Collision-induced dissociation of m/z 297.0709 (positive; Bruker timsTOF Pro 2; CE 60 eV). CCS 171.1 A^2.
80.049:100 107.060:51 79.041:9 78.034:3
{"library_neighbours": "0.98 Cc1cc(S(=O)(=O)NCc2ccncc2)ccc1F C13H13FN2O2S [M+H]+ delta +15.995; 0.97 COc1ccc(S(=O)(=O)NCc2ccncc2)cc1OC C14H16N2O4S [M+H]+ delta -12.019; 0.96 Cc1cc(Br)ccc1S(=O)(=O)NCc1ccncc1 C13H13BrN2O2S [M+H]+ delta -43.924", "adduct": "[M+H]+", "neutral_mass": "296.0631", "candidate_formulas": "C13H10F6O (+0.1 ppm), C13H13FN2O3S (+1.8 ppm), C8H14ClFN6OS (+4.7 ppm), C16H12N2O2S (+5.7 ppm), C21H12S (-7.9 ppm); 59 CHNOPSFCl formulas within 10 ppm", "formula": "C13H13FN2O3S", "precursor_ion": "C13H14FN2O3S+", "smiles": "N(Cc1ccncc1)S(=O)(=O)c1ccc(F)c(OC)c1"}
